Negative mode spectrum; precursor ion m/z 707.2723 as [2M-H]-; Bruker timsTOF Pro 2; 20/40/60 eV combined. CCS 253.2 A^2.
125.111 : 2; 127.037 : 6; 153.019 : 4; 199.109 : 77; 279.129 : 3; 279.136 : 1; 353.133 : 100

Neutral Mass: 354.1391
Formula: C17H20F2N2O4
Fragments: 199.109 C9H15N2O3-
Smiles: O=C(Cc1ccc(F)c(F)c1)N1CCN(C2(C(=O)O)CCOC2)CC1
